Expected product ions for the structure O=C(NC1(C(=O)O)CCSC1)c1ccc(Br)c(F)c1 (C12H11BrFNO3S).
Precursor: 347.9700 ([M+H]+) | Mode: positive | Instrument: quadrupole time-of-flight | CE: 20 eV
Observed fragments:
102.0380	306	C4H8NS+
200.9353	999	C7H3BrFO+
301.9654	486	C11H10BrFNOS+
347.9747	61
Ion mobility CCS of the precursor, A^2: 164.2
